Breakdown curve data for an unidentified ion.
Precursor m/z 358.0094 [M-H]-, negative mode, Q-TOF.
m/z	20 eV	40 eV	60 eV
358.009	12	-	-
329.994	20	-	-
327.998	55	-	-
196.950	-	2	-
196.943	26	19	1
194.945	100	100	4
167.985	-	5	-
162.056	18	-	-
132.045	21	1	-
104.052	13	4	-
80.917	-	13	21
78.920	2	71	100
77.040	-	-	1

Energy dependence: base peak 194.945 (C8H4BrO-) at low CE -> 78.920 (Br-) at high CE.
1. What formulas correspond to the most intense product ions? 327.998 C16H11BrNO2-; 194.945 C8H4BrO-; 162.056 C9H8NO2-; 132.045 C8H6NO-; 104.052 C7H6N-; 78.920 Br-
2. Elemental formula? C17H14BrNO3
3. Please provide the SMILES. O=C(NC(CO)c1ccccc1)c1cc2cc(Br)ccc2o1
